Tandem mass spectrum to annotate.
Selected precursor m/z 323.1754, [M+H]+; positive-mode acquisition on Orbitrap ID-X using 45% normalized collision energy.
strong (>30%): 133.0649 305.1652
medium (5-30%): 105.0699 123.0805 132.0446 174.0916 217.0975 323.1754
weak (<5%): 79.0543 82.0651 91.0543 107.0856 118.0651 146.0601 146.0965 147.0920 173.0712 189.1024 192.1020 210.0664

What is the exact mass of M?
322.1681
Best-matching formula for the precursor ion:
C20H23N2O2+
Which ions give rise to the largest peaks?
305.1652 C20H21N2O+, 217.0975 C12H13N2O2+, 174.0916 C11H12NO+, 133.0649 C9H9O+, 132.0446 C8H6NO+, 105.0699 C8H9+
m/z 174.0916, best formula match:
C11H12NO+
Losses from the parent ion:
H2O (water) to 305.1652
Top-ranked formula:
C20H22N2O2
How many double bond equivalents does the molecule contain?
11
Key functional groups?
amide; lactam; benzene ring
Best-matching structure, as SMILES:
Cc1cc(C)cc(C(=O)Nc2cccc(N3CCCCC3=O)c2)c1
